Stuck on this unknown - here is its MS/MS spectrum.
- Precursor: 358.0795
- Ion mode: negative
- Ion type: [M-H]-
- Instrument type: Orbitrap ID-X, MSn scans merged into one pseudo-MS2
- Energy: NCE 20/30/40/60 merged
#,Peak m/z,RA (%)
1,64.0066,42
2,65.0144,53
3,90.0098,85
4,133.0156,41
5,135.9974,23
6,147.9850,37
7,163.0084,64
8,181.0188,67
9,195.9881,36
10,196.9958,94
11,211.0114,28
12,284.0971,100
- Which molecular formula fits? C16H17N5OS2
- Write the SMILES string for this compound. CSc1nc(N)nc(SCC(=O)Nc2c(C)cccc2C)c1C#N
